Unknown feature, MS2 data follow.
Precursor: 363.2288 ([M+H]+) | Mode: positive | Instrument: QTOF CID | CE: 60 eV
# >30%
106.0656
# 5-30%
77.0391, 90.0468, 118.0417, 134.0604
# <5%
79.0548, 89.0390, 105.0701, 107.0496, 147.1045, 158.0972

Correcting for [M+H]+, the parent compound comes out at 363.2288 - 1.0073 = 362.2215 Da.
formula_candidates=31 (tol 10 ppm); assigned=C20H30N2O4; error=+2.7 ppm; rdbe=7
My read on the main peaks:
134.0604 C8H8NO+, loss of C12H23NO3
118.0417 C8H6O+, loss of C12H25N2O3
107.0496 C7H7O+, loss of C13H24N2O3
106.0656 C7H8N+, loss of C13H23NO4
90.0468 C7H6+, loss of C13H25N2O4
89.0390 C7H5+, loss of C13H26N2O4
79.0548 C6H7+, loss of C14H24N2O4
77.0391 C6H5+, loss of C14H26N2O4; phenyl
Annotated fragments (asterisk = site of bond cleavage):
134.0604 *Cc1ccc(C(=O)N*)cc1
118.0417 *Cc1ccc(C(*)=O)cc1
107.0496 *C(=O)c1ccc(*)cc1
90.0468 *Cc1ccc(*)cc1
In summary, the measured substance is CC1CN(Cc2ccc(C(=O)NC(C)(C)CCC(=O)O)cc2)CC(C)O1, of composition C20H30N2O4.
